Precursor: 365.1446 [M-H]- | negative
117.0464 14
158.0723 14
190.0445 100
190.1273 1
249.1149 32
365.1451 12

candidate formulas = C20H22N4OS (+1.2 ppm), C10H26ClF2N6O2P (+2.0 ppm), C17H28F2O2S2 (+5.5 ppm), C17H23ClF4N2 (+9.0 ppm); 81 CHNOPSFCl formulas within 10 ppm
formula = C20H22N4OS
fragments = 190.0445 C9H8N3S-, 158.0723 C9H8N3-
groups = amide, thioether, benzene ring
smiles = Cc1nnc(SC(C(=O)Nc2ccccc2)C(C)C)n1-c1ccccc1
instrument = Bruker timsTOF Pro 2
collision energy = 20/40/60 eV combined
ccs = 185.8
